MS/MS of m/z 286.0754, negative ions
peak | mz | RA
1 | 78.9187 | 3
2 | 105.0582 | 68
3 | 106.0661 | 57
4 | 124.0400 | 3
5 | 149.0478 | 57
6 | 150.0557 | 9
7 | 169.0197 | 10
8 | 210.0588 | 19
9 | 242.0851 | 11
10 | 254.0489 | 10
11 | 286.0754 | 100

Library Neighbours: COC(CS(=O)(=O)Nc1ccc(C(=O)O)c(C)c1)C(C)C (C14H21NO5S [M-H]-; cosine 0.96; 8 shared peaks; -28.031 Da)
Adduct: [M-H]-
Formula: C12H17NO5S
Fragments: 254.0489 C11H12NO4S-, 242.0851 C11H16NO3S-, 210.0588 C10H12NO2S-, 169.0197 C7H7NO2S-, 150.0557 C8H8NO2-, 149.0478 C8H7NO2-, 106.0661 C7H8N-, 105.0582 C7H7N-
Groups: carboxylic acid; methoxy; aniline nitrogen; sulfonamide; benzene ring
Smiles: COC(C)CS(=O)(=O)Nc1ccc(C(=O)O)c(C)c1
Instrument: Orbitrap ID-X
Collision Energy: NCE 20/30/45/60 merged
